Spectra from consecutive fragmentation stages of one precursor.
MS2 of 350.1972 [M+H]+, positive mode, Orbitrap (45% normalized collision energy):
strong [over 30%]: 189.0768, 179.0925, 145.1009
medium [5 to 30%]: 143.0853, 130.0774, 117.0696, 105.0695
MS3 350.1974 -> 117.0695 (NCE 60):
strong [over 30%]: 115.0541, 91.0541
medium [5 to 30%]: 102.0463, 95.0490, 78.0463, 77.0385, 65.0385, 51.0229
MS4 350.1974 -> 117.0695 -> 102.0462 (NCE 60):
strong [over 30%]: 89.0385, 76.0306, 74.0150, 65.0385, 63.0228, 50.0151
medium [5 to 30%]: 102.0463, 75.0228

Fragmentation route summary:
C20H24N5O+ -(C11H15N5O)-> C9H9+ -(CH3)-> C8H6+
1. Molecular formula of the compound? C20H23N5O
2. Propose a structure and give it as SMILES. Cc1cc(C)n2nc(CC(=O)N3CCCC3c3ccccc3C)nc2n1
